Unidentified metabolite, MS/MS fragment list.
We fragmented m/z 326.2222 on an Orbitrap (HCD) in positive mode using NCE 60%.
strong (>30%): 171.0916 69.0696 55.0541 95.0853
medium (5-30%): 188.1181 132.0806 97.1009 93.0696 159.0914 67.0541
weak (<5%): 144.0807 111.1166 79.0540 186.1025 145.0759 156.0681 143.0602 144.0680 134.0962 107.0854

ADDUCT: [M+H]+
NEUTRAL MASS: 325.2154
PRECURSOR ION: C20H28N3O+
FRAGMENTS: 188.1181 C11H14N3+; 171.0916 C11H11N2+; 132.0806 C9H10N+; 97.1009 C7H13+; 95.0853 C7H11+; 93.0696 C7H9+; 69.0696 C5H9+; 55.0541 C4H7+
FORMULA: C20H27N3O
RDBE: 9
GROUPS: amide; nitrile; pyridine; piperidine
SMILES: CC1CCCCC1CC(=O)N1CCC(C#N)(c2ccccn2)CC1
